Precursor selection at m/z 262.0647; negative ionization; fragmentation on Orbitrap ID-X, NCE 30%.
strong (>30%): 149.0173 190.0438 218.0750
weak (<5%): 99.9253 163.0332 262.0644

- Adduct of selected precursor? [M-H]-
- So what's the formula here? C12H13N3O2S
- Characteristic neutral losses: CO2 (carbon dioxide) to 218.0750
- Molecular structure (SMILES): Cc1cc2c(N3CCCC3C(=O)O)ncnc2s1
- Assigned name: 1-{6-methylthieno[2,3-d]pyrimidin-4-yl}pyrrolidine-2-carboxylic acid
